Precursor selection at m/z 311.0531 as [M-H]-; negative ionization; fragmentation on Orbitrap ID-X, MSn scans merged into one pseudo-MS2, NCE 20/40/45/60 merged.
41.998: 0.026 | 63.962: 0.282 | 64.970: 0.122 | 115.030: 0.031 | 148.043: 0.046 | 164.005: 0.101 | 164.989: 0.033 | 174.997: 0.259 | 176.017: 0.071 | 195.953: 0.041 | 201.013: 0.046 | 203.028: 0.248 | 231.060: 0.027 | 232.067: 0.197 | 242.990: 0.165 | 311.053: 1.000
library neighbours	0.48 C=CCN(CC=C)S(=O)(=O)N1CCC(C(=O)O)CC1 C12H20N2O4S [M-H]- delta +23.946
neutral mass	312.0602
formula	C13H16N2O3S2
fragments	242.990 C8H7N2O3S2-; 195.953 C7H2NO2S2-; 148.043 C5H10NO2S-; 64.970 HO2S-; 63.962 O2S-
smiles	Cn1c(=O)sc2cc(S(=O)(=O)NC3CCCC3)ccc21
name	N-cyclopentyl-3-methyl-2-oxo-2,3-dihydro-1,3-benzothiazole-6-sulfonamide
